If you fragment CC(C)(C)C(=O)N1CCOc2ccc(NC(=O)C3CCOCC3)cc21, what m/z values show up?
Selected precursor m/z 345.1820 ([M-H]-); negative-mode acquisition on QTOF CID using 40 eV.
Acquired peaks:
{"mass": [345.1827, 317.1505, 260.0807, 259.1139, 259.0739, 244.0975, 232.0984, 175.0150, 148.0276, 147.0330, 120.0458, 100.0764],
 "h": [5, 5, 27, 3, 5, 2, 99, 100, 7, 31, 12, 5],
 "annotation": ["C19H25N2O4-", "C17H21N2O4-", "C13H12N2O4-", "", "C13H11N2O4-", "C14H14NO3-", "C13H14NO3-", "", "", "C8H5NO2-", "C7H6NO-", "C5H10NO-"]}
